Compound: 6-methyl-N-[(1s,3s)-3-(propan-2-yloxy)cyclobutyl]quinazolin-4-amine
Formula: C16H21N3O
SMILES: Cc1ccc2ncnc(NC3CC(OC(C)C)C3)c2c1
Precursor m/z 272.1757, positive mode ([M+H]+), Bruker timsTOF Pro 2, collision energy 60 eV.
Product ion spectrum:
89.039:31 91.055:12 116.050:54 118.053:8 118.065:10 142.066:8 143.062:100[C9H7N2+] 155.062:7[C10H7N2+] 159.093:31 160.088:20[C9H10N3+] 168.072:8 169.077:19[C11H9N2+]
Collision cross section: 164.8
